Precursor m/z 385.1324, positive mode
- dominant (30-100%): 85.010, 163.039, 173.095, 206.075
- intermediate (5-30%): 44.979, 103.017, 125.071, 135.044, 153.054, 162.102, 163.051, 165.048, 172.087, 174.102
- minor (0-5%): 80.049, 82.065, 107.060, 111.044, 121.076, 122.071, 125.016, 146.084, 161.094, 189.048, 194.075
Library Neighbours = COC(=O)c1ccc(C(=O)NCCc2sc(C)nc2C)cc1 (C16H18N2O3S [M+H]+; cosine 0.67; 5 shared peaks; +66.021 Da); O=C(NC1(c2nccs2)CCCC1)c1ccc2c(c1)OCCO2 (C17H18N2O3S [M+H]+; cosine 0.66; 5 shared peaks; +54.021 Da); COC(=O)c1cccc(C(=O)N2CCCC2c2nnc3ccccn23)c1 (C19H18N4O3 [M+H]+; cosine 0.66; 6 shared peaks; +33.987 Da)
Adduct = [M+H]+
Formula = C19H20N4O3S
Fragments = 206.075 C10H12N3S+; 163.039 C9H7O3+; 135.044 C8H7O2+; 103.017 C7H3O+; 80.049 C5H6N+
Smiles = COC(=O)c1ccc(C(=O)NCCc2csc(-n3nc(C)cc3C)n2)cc1
Instrument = Orbitrap ID-X
Collision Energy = NCE 60%
